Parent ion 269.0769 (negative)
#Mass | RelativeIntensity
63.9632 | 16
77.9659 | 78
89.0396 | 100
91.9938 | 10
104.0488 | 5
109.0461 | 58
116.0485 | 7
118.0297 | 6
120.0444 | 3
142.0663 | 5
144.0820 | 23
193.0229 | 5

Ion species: [M-H]-. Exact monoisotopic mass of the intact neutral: 270.0838. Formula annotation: C12H15FN2O2S. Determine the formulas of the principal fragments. 109.0461 C7H6F-, 89.0396 C7H5-, 77.9659 NO2S-. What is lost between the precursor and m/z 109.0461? C5H8N2O2S. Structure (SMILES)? CCC(CC#N)NS(=O)(=O)c1c(C)cccc1F. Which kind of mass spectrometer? Bruker timsTOF Pro 2. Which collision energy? 60 eV. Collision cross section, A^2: 157.0.
